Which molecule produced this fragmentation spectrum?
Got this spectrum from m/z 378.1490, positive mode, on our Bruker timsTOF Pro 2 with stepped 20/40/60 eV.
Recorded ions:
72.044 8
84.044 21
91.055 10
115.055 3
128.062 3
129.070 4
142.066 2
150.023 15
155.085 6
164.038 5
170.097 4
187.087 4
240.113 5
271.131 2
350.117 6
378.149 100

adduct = [M+H]+
neutral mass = 377.1409
precursor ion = C18H24N3O4S+
fragments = 350.117 C16H20N3O4S+; 150.023 C4H8NO3S+; 91.055 C7H7+; 84.044 C4H6NO+; 72.044 C3H6NO+
neutral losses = C2H4 (ethylene) to 350.117
diagnostic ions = 91.055 = benzyl/tropylium
formula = C18H23N3O4S
rdbe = 9
groups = sulfonamide; benzene ring; morpholine
smiles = C1(Cc2ccccc2)(c2nnc(C3CN(S(C)(=O)=O)CCO3)o2)CCC1
name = 2-[5-(1-benzylcyclobutyl)-1,3,4-oxadiazol-2-yl]-4-methanesulfonylmorpholine
